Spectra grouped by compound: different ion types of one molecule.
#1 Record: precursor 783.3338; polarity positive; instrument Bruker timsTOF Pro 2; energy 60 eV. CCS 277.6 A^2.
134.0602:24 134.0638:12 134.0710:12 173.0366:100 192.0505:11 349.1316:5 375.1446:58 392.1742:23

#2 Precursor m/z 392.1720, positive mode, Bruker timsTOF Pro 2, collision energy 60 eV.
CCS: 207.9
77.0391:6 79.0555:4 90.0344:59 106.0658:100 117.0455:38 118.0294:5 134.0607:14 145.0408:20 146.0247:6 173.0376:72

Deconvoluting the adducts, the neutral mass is 391.1633 from 783.3338 as [2M+H]+; 391.1647 from 392.1720 as [M+H]+.
Suggest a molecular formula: C21H21N5O3. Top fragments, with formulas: from the [M+H]+ precursor, 145.0408 C8H5N2O+, 134.0607 C8H8NO+, 117.0455 C7H5N2+, 106.0658 C7H8N+, 90.0344 C6H4N+. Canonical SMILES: NC(=O)c1ccc(CN2CCN(C(=O)c3ccc(-c4ncon4)cc3)CC2)cc1. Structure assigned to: 4-({4-[4-(1,2,4-oxadiazol-3-yl)benzoyl]piperazin-1-yl}methyl)benzamide.
